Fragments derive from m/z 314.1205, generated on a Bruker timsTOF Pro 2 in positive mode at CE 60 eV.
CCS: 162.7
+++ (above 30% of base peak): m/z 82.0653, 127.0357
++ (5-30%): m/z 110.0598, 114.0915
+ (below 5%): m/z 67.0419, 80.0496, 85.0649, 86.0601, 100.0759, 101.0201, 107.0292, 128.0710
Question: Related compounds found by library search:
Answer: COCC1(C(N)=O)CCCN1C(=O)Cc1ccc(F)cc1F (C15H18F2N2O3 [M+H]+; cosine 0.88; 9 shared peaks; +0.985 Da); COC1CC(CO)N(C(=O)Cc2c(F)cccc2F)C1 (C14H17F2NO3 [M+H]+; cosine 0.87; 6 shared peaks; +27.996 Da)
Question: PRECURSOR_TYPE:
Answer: [M+H]+
Question: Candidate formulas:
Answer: C15H17F2NO4 (+2.1 ppm), C18H16FNO3 (+5.8 ppm), C15H18ClF2N3 (-8.0 ppm), C13H25ClFNS2 (+10.0 ppm); 43 CHNOPSFCl formulas within 10 ppm
Question: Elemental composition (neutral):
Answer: C15H17F2NO4
Question: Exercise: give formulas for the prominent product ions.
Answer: 127.0357 C7H5F2+, 114.0915 C6H12NO+, 110.0598 C6H8NO+, 107.0292 C7H4F+, 100.0759 C5H10NO+, 82.0653 C5H8N+, 80.0496 C5H6N+, 67.0419 C4H5N+
Question: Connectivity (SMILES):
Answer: N1(C(=O)Cc2c(F)cccc2F)CCCC1(COC)C(=O)O
